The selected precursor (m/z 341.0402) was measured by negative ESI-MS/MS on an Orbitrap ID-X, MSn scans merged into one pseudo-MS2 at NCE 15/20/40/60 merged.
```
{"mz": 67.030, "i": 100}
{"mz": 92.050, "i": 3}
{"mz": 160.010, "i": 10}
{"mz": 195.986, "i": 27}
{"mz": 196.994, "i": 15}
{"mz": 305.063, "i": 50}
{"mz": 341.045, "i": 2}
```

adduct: [M+Cl]-
formula: C14H15ClN4S
neutral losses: ClH (hydrogen chloride) to 305.063
groups: benzene ring, imidazole, thiazole, aryl chloride
smiles: Cc1cc(Cl)cc2sc(NCCCn3ccnc3)nc12
